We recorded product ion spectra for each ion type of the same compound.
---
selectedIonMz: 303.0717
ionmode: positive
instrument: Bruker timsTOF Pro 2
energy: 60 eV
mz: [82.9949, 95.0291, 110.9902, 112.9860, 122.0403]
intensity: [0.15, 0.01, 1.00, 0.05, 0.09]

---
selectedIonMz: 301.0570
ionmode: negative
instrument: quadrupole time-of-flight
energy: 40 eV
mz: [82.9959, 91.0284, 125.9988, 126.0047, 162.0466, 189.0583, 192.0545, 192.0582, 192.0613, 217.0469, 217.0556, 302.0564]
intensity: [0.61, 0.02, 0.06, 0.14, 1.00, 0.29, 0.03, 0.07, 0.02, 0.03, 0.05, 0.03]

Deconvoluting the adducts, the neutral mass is 302.0644 from 303.0717 as [M+H]+, 302.0643 from 301.0570 as [M-H]-.
formula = C14H11FN4OS
fragments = from the [M-H]- precursor, 189.0583 C9H6FN4-, 162.0466 C8H5FN3-, 82.9959 C4H3S-
smiles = O=C(NCc1nc(-c2ccc(F)cc2)n[nH]1)c1cccs1
